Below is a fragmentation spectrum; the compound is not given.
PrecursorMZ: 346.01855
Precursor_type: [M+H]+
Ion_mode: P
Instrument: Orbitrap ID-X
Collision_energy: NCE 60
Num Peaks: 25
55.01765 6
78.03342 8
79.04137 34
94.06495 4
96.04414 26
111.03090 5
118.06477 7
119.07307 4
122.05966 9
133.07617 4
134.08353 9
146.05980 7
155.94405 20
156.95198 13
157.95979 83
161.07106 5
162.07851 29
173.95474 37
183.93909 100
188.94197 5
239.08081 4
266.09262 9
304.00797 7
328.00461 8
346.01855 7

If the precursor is [M+H]+, then M = 346.01855 - 1.0073 = 345.0113 Da.
The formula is C15H12BrN3O2 (0.0 ppm, RDBE 11).
Assigned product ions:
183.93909 C6H3BrNO+, loss of C9H10N2O
162.07851 C9H10N2O+, loss of C6H3BrNO
157.95979 C5H5BrN+, loss of C10H8N2O2
156.95198 C5H4BrN+, loss of C10H9N2O2
155.94405 C5H3BrN+, loss of C10H10N2O2
134.08353 C8H10N2+, loss of C7H3BrNO2
79.04137 C5H5N+, loss of C10H8BrN2O2
Q: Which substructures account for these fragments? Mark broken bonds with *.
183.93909 *C(=O)c1cncc(Br)c1
162.07851 *Nc1ccc2c(c1)CCC(=O)N2
157.95979 *c1cncc(Br)c1
156.95198 *c1cncc(Br)c1
These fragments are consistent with 5-BROMO-N-(2-OXO-1,2,3,4-TETRAHYDROQUINOLIN-6-YL)PYRIDINE-3-CARBOXAMIDE, C15H12BrN3O2 (O=C1CCc2cc(NC(=O)c3cncc(Br)c3)ccc2N1).
